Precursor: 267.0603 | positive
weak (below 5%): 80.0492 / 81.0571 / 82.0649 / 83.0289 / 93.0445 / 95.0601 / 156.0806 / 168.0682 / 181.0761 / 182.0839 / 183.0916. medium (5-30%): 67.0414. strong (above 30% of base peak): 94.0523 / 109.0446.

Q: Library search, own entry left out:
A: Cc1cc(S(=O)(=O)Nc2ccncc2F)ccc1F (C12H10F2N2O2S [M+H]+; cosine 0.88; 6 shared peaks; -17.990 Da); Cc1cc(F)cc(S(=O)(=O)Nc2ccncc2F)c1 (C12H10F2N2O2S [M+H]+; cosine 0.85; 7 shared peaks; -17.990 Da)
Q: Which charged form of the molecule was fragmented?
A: [M+H]+
Q: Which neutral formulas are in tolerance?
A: C14H15ClOS (-0.7 ppm), C12H11FN2O2S (+1.9 ppm), C11H10N2O6 (-3.2 ppm); 18 CHNOPSFCl formulas within 5 ppm
Q: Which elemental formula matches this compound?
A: C12H11FN2O2S
Q: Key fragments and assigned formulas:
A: 109.0446 C7H6F+; 94.0523 C5H6N2+; 80.0492 C5H6N+
Q: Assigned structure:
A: c1ccc(NS(=O)(=O)Cc2ccc(F)cc2)cn1
Q: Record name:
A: 1-(4-fluorophenyl)-N-(pyridin-3-yl)methanesulfonamide
Q: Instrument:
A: Orbitrap ID-X
Q: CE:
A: NCE 60
